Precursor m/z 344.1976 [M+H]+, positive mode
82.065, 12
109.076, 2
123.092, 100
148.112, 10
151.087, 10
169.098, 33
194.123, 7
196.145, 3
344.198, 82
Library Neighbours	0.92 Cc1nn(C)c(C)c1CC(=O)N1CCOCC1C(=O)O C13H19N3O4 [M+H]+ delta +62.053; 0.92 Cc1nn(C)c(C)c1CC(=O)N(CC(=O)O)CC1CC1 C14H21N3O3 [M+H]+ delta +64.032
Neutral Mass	343.1896
Formula	C19H25N3O3
Precursor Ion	C19H26N3O3+
Fragments	196.145 C10H18N3O+, 151.087 C8H11N2O+, 148.112 C10H14N+, 123.092 C7H11N2+
Smiles	c1(CC(=O)N(CC)C(Cc2ccccc2)C(=O)O)c(C)nn(C)c1C
Instrument	Bruker timsTOF Pro 2
Collision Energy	20/40/60 eV combined
Ccs	182.9
